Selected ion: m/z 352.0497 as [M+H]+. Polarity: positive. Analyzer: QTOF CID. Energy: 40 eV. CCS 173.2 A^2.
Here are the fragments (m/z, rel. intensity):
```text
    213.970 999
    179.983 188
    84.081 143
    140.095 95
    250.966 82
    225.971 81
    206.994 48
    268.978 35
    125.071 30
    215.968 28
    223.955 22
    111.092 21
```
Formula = C13H13ClF3N3OS
Smiles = CC(C)(C)c1nc(CSc2ncc(C(F)(F)F)cc2Cl)no1
